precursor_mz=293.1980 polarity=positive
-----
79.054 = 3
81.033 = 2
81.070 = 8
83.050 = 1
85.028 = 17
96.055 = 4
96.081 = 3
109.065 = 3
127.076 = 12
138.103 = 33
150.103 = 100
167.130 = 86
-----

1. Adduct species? [M+H]+
2. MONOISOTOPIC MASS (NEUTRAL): 292.1899
3. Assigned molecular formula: C15H24N4O2
4. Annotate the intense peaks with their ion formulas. 167.130 C8H15N4+; 150.103 C8H12N3+; 138.103 C7H12N3+
5. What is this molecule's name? 3-(oxolan-2-yl)-N-({5H,6H,7H,8H,9H-[1,2,4]triazolo[4,3-a]azepin-3-yl}methyl)propanamide
6. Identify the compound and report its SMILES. O=C(CCC1CCCO1)NCc1nnc2n1CCCCC2
7. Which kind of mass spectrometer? Bruker timsTOF Pro 2
8. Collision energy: 40 eV
9. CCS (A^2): 168.2
